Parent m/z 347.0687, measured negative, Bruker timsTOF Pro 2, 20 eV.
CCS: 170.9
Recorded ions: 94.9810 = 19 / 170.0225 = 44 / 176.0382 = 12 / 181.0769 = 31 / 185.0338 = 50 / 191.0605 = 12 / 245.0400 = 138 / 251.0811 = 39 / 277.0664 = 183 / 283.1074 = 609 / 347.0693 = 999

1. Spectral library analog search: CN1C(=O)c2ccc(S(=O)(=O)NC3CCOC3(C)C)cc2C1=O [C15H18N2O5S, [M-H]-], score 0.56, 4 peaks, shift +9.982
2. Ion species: [M-H]-
3. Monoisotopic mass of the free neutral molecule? 348.0755
4. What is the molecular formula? C14H15F3N2O3S
5. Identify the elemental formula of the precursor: C14H14F3N2O3S-
6. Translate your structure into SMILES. O(C)C1CCC(NS(=O)(=O)c2ccc(C(F)(F)F)c(C#N)c2)C1
